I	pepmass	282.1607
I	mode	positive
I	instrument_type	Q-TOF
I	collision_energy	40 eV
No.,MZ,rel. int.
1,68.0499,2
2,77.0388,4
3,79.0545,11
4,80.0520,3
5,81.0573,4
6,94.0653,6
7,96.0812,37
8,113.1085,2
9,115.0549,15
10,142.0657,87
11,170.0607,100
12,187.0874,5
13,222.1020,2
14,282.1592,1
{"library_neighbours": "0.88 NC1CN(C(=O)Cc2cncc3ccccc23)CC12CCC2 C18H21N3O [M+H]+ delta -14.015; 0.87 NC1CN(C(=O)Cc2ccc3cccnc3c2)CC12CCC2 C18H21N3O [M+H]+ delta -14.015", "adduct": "[M+H]+", "formula": "C17H19N3O", "fragments": "170.0607 C11H8NO+, 142.0657 C10H8N+, 96.0812 C6H10N+", "smiles": "n1cc(CC(=O)N2CC3CCC3(N)C2)c2ccccc2c1"}
